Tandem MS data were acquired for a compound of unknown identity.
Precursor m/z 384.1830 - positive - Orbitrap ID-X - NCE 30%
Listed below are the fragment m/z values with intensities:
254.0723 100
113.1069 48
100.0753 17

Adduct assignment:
[M+H]+
Formula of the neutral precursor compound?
C20H22FN5O2
SMILES:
CNC(=O)CCCN(C)C(=O)c1cnn(-c2ccccc2F)c1-n1cccc1
